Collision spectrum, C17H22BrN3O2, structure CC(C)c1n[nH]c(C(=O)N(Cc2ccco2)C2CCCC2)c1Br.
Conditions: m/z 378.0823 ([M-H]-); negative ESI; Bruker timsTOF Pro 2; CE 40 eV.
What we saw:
78.919 39 <Br->
117.930 7
164.110 4 <C10H14NO->
186.988 100 <C6H8BrN2->
298.056 9 <C12H17BrN3O->
Ion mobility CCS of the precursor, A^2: 184.6
